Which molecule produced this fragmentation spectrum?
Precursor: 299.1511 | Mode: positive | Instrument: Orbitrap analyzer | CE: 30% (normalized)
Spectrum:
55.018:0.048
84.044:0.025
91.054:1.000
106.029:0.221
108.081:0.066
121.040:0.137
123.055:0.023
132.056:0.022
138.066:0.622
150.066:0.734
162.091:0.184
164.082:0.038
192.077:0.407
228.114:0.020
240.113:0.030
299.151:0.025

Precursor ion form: [M+H]+. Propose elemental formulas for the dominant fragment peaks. 150.066 C7H8N3O+; 138.066 C6H8N3O+; 91.054 C7H7+. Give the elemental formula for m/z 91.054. C7H7+. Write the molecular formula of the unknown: C16H18N4O2. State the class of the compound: Organoheterocyclic compounds > Pyridines and derivatives > Pyridinecarboxylic acids and derivatives. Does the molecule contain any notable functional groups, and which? amide, benzene ring, pyridine. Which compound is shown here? Nialamide. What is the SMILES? O=C(CCNNC(=O)c1ccncc1)NCc1ccccc1.
